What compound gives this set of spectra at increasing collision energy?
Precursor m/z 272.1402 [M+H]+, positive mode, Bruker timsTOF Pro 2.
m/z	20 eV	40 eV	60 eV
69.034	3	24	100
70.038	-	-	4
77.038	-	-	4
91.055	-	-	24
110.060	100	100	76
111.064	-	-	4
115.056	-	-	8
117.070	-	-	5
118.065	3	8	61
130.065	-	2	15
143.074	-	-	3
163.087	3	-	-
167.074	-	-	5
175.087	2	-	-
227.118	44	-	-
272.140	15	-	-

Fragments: 227.118 C14H15N2O+; 130.065 C9H8N+; 118.065 C8H8N+; 110.060 C6H8NO+; 91.055 C7H7+
Formula: C15H17N3O2
Smiles: Cc1nc(CN2c3ccccc3CC2C(N)=O)c(C)o1
